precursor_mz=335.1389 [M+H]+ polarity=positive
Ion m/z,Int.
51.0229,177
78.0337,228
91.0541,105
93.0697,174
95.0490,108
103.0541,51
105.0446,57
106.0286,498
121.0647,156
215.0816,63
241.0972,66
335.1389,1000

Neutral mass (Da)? 334.1317
Formula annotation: C20H18N2O3
Which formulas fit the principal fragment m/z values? 121.0647 C8H9O+; 106.0286 C6H4NO+; 95.0490 C6H7O+; 93.0697 C7H9+; 78.0337 C5H4N+
Which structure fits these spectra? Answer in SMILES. O=C(Nc1cccc(OCCOc2ccccc2)c1)c1cccnc1
Instrument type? Orbitrap ID-X, MSn scans merged into one pseudo-MS2
CE: NCE 20/40/45/60 merged
